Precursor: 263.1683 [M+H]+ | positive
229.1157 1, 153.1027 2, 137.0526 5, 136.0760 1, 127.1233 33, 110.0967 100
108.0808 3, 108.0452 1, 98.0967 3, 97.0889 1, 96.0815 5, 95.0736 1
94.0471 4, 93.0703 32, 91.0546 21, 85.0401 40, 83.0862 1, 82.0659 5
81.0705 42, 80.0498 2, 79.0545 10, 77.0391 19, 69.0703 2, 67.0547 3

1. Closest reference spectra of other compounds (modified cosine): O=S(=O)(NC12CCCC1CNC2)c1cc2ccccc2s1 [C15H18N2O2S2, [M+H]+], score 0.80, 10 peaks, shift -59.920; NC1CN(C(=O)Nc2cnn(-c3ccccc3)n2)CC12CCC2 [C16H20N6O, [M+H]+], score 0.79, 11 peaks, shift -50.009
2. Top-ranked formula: C11H20F2N4O
3. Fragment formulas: 110.0967 C7H12N+; 85.0401 C3H5N2O+; 81.0705 C6H9+
4. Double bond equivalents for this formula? 3
5. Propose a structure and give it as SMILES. NCC(F)(F)CNC(=O)N1CC(N)C2(CCC2)C1
6. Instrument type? Bruker timsTOF Pro 2
7. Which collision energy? 40 eV
8. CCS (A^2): 162.5
